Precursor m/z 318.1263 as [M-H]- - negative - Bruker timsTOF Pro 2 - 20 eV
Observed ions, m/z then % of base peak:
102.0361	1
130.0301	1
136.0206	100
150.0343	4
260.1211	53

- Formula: C16H18FN3O3
- Give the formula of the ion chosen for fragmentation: C16H17FN3O3-
- Can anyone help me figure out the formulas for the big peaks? 260.1211 C14H15FN3O-, 136.0206 C7H3FNO-
- Total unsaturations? 9
- Best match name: 2-(4-cyano-3-fluorophenoxy)-N-[3-(2-oxopyrrolidin-1-yl)propyl]acetamide
- Canonical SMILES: N#Cc1ccc(OCC(=O)NCCCN2CCCC2=O)cc1F
